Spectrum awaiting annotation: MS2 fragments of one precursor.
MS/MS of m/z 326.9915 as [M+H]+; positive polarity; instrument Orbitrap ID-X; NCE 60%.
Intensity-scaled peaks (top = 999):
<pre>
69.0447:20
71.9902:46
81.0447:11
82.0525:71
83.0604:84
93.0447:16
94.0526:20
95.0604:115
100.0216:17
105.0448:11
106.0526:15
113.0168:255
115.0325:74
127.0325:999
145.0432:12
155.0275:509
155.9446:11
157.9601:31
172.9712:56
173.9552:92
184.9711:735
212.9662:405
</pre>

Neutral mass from [M+H]+: 326.9915 - 1.0073 = 325.9842 Da.
Allowing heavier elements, C11H11BrN4OS fits at +1.6 ppm (RDBE 8).
Assign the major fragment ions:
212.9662 C7H6BrN2O+, loss of C4H6N2S
184.9711 C6H6BrN2+, loss of C5H6N2OS
155.0275 C6H7N2OS+, loss of C5H5BrN2
127.0325 C5H7N2S+, loss of C6H5BrN2O
115.0325 C4H7N2S+, loss of C7H5BrN2O
113.0168 C4H5N2S+, loss of C7H7BrN2O
95.0604 C5H7N2+, loss of C6H5BrN2OS
83.0604 C4H7N2+, loss of C7H5BrN2OS
82.0525 C4H6N2+, loss of C7H6BrN2OS
Substructures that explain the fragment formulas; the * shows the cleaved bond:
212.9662 *CC(=O)Nc1ccc(Br)cn1
155.0275 *C(=O)CSc1nccn1C
127.0325 *CSc1nccn1C
115.0325 *Sc1nccn1C
What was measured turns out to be Cn1ccnc1SCC(=O)Nc1ccc(Br)cn1, i.e. C11H11BrN4OS.
